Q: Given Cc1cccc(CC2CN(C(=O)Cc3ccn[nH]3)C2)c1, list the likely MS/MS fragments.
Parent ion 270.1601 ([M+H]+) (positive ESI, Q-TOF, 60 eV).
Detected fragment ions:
81.046:100; 105.071:82; 129.071:58; 115.055:56; 130.078:42; 128.063:37; 103.055:15; 77.040:15; 91.056:14; 79.056:11; 117.071:11; 127.055:10; 145.102:7; 143.086:4; 109.040:3
Collision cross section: 163.5
